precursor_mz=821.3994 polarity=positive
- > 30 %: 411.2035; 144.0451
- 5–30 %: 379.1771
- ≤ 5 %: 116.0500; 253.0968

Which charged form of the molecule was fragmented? [2M+H]+. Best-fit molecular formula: C22H26N4O4. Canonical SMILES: COC1(c2nc(C3CCOCC3)no2)CCN(C(=O)c2cccc3cc[nH]c23)CC1. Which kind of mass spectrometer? Bruker timsTOF Pro 2. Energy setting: stepped 20/40/60 eV. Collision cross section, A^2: 286.1.
